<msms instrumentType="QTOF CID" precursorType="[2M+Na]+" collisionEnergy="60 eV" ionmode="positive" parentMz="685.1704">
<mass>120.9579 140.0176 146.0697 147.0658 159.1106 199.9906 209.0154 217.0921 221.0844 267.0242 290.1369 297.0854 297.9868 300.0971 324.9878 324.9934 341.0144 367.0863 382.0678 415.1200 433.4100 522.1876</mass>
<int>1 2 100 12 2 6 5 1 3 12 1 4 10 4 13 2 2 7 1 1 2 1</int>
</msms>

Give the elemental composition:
C15H14FN5OS
Structure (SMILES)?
Cc1cc2sc(NC(=O)N(C)Cc3cnccn3)nc2cc1F
